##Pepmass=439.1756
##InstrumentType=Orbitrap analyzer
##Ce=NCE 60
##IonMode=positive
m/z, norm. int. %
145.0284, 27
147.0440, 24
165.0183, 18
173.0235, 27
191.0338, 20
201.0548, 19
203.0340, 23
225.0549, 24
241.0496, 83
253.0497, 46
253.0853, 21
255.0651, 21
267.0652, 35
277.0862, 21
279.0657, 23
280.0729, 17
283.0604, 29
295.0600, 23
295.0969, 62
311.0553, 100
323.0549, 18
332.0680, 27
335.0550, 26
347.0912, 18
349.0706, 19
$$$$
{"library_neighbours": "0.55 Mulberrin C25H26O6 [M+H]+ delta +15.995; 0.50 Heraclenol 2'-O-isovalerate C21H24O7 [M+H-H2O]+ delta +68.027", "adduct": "[M+H]+", "formula": "C25H26O7", "class": "Flavones", "groups": "phenol; alcohol; benzene ring; prenyl", "smiles": "C=C(C)C(O)Cc1c(O)cc(O)c2c(=O)c(CC=C(C)C)c(-c3ccc(O)cc3O)oc12"}
